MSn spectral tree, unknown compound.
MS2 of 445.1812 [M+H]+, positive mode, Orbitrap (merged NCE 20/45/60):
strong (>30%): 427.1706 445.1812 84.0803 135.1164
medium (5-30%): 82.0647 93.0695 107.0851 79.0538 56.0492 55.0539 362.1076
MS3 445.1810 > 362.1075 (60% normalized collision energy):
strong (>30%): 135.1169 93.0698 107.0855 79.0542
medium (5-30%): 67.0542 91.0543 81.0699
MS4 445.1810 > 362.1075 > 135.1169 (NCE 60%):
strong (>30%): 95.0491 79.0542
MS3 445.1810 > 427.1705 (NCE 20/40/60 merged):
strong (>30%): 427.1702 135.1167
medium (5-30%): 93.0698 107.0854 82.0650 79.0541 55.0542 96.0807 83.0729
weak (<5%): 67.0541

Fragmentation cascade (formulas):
C25H31Cl2N2O+ -(C5H9N)-> C20H22Cl2NO+ -(C10H7Cl2NO)-> C10H15+
C25H31Cl2N2O+ -(H2O)-> C25H29Cl2N2+
formula: C25H30Cl2N2O
smiles: OC(c1cc(C23CC4CC(CC(C4)C2)C3)nc2c(Cl)cc(Cl)cc12)C1CCCCN1
